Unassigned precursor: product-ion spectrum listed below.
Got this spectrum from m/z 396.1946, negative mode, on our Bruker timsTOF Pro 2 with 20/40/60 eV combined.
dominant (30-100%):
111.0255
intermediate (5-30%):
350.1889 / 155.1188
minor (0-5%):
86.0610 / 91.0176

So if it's [M+HCOO]-, the molecule itself is 396.1946 - 44.9982 = 351.1964 Da.
Accurate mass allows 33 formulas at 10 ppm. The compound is C18H26FN3O3 (+1.6 ppm, 7 rings plus double bonds).
Key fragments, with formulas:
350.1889 C18H25FN3O3-, loss of formic acid from the adduct (CH2O2)
155.1188 C8H15N2O-, loss of C11H12FNO4
111.0255 C6H4FO-, loss of C13H23N3O4
Fragments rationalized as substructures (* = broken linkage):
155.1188 *N1CCCC(C(=O)NCC)C1
111.0255 *Oc1ccc(F)cc1
So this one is N3-ethyl-N1-[1-(4-fluorophenoxy)propan-2-yl]piperidine-1,3-dicarboxamide, C18H26FN3O3, with SMILES CCNC(=O)C1CCCN(C(=O)NC(C)COc2ccc(F)cc2)C1.
